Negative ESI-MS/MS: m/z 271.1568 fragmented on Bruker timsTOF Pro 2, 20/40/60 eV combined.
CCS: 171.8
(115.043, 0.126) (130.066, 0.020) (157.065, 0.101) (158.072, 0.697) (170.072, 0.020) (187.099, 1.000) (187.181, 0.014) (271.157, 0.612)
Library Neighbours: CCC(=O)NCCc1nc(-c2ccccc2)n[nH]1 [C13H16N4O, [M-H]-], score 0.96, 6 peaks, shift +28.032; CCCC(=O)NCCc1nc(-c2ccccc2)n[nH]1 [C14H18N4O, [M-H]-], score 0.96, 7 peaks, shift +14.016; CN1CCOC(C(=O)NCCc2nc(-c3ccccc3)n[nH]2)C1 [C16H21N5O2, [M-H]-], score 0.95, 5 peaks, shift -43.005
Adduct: [M-H]-
Candidate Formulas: C7H22ClFN8 (+0.3 ppm), C15H20N4O (+1.3 ppm), C14H25ClN2O (-5.4 ppm), C14H24O5 (+6.3 ppm), C8H17FN10 (+7.0 ppm); 10 CHNOPSFCl formulas within 10 ppm
Formula: C15H20N4O
Name: 3-methyl-N-[2-(3-phenyl-1H-1,2,4-triazol-5-yl)ethyl]butanamide
Smiles: CC(C)CC(=O)NCCc1nc(-c2ccccc2)n[nH]1
